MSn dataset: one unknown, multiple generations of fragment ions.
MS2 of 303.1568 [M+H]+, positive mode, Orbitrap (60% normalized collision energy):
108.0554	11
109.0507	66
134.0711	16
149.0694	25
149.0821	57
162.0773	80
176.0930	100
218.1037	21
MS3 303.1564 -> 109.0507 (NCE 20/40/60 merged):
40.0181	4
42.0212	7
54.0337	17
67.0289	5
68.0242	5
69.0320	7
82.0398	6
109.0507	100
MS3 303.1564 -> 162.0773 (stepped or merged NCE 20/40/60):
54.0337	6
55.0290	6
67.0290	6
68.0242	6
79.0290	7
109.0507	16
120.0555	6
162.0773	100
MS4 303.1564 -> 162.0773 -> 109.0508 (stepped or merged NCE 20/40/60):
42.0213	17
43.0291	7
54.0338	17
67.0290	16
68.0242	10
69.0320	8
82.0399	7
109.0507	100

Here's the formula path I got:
C14H19N6O2+ -(C7H11NO2)-> C7H8N5+ -(C3H3N)-> C4H5N4+
Elemental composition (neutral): C14H18N6O2
Name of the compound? N-cyclopropyl-4-{5-methyl-[1,2,4]triazolo[1,5-a]pyrimidin-7-yl}morpholine-2-carboxamide
Structure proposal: n12ncnc1nc(C)cc2N1CCOC(C(=O)NC2CC2)C1
